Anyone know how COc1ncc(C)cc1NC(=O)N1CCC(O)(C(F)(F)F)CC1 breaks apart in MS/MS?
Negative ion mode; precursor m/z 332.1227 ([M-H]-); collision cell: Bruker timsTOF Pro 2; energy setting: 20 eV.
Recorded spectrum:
over 30%: m/z 137.072 [C7H9N2O-] 262.120 [C13H16N3O3-]
5 to 30%: m/z 68.997 [CF3-] 98.062 [C5H8NO-] 122.049 [C6H6N2O-] 180.077 [C8H10N3O2-] 192.077 [C9H10N3O2-] 332.123 [C14H17F3N3O3-]
CCS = 175.5
